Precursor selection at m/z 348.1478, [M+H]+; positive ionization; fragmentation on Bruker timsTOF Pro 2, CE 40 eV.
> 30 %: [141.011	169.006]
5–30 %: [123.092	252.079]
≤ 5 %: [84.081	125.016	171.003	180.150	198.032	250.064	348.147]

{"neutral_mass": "347.1401", "precursor_ion": "C18H23ClN3O2+", "formula": "C18H22ClN3O2", "rdbe": "9", "name": "2-chloro-4-{[4-(1-ethyl-1H-pyrazol-4-yl)piperidin-1-yl]methyl}benzoic acid", "smiles": "c1(C2CCN(Cc3ccc(C(=O)O)c(Cl)c3)CC2)cnn(CC)c1"}
